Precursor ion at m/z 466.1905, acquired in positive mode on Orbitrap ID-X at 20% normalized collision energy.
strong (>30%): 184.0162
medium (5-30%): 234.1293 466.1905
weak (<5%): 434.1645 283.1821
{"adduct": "[M+H]+", "formula": "C23H29ClFN3O4", "rdbe": "10", "name": "cisapride", "smiles": "COc1cc(N)c(Cl)cc1C(=O)NC1CCN(CCCOc2ccc(F)cc2)CC1OC"}
